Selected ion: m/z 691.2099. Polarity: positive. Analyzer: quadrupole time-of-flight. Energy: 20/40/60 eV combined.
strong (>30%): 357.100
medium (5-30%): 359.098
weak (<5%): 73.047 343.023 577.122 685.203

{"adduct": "[2M+Na]+", "formula": "C15H18N4O3S", "precursor_ion": "C30H36N8NaO6S2+"}
